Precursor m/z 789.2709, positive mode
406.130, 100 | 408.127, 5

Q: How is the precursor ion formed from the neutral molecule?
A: [2M+Na]+
Q: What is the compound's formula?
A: C21H22ClN3O2
Q: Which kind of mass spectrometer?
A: Bruker timsTOF Pro 2
Q: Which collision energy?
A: 60 eV
Q: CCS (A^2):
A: 275.6
